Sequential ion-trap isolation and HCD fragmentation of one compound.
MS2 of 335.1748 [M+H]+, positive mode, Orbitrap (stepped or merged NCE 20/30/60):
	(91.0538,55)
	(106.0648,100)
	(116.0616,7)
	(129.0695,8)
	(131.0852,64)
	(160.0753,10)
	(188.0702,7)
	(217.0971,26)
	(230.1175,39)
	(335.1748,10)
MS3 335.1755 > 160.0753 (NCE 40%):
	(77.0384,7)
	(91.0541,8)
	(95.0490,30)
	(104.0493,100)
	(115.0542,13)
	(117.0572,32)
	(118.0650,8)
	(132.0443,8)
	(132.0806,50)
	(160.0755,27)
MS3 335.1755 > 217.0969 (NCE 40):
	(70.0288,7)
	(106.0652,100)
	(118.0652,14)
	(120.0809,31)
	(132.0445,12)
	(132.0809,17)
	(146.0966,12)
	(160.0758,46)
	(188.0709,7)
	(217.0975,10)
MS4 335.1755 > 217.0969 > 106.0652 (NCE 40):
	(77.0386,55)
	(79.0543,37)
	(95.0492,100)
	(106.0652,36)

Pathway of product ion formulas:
C21H23N2O2+ -(C11H13NO)-> C10H10NO+
C21H23N2O2+ -(C9H10)-> C12H13N2O2+ -(C5H5NO2)-> C7H8N+
Formula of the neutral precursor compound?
C21H22N2O2
Structure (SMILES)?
O=C(NCC1CC1c1ccccc1)C1CC(=O)N(c2ccccc2)C1
